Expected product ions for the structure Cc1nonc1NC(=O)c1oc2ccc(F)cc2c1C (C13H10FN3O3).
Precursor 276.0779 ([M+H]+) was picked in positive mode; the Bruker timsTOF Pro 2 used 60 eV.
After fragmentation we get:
strong (>30%): 75.0237 101.0390 [C8H5+] 121.0453 [C8H6F+]
medium (5-30%): 74.0158 95.0297 129.0454 133.0453 [C9H6F+] 149.0403 [C9H6FO+] 177.0353 [C10H6FO2+]
weak (<5%): 77.0395 103.0548 [C8H7+] 107.0296 [C7H4F+] 120.0378
CCS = 157.2
